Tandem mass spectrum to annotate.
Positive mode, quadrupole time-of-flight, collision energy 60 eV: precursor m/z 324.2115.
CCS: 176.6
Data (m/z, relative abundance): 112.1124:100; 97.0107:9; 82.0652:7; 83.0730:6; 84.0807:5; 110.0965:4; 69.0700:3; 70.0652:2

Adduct [M+H]+ -> M = 324.2115 - 1.0073 = 323.2042 Da
Exam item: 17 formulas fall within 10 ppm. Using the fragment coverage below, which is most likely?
C12H24F3N7 -0.9 ppm, 93%
C17H29N3OS +3.4 ppm, 100%
C14H27F2N3O3 +6.7 ppm, 100%
C10H26FN9S +8.1 ppm, 100%
C16H28F3NO2 -9.3 ppm, 100%
Fragment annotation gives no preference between C17H29N3OS and C14H27F2N3O3; C17H29N3OS is the formula (+3.4 ppm, RDBE 5).
Sub-formulas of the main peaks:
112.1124 C7H14N+, loss of C10H16N2OS
110.0965 C7H12N+, loss of C10H18N2OS
97.0107 C5H5S+, loss of C12H25N3O
84.0807 C5H10N+, loss of C12H20N2OS; tetrahydropyridinium (piperidine type)
83.0730 C5H9N+, loss of C12H21N2OS
82.0652 C5H8N+, loss of C12H22N2OS
Fragment-to-structure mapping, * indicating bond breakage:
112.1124 *CC1CCN(C)CC1
110.0965 *CC1CCN(C)CC1
97.0107 *Cc1cccs1
83.0730 *C1CCN(*)CC1
Compound: CC(CNC(=O)N(C)CC1CCN(C)CC1)Cc1cccs1; Formula: C17H29N3OS
